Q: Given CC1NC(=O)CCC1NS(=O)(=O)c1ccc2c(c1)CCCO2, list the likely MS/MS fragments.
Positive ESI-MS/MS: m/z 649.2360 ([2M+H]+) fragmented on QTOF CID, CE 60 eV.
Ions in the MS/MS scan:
105.0703 (0.03)(C8H9+) 133.0653 (0.30)(C9H9O+) 149.0603 (0.17) 161.0719 (0.13) 197.0273 (1.00)(C9H9O3S+)
